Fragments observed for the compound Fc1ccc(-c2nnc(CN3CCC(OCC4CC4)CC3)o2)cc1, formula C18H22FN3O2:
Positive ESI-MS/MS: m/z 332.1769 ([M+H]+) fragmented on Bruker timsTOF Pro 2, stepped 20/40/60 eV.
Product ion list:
strong (>30%): 168.1390 [C10H18NO+] 98.0968 [C6H12N+]
medium (5-30%): 114.0918 [C6H12NO+] 332.1781 [C18H23FN3O2+]
weak (<5%): 96.0809 [C6H10N+] 70.0655 [C4H8N+] 154.0866 211.1088
